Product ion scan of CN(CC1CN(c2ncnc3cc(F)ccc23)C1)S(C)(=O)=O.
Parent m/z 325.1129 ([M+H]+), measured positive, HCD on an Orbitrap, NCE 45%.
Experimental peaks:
>30%	176.0615, 202.0772
5-30%	44.0492, 122.0265, 187.0663, 188.0615, 203.0850, 325.1129
<5%	177.0692, 204.0929, 216.0931
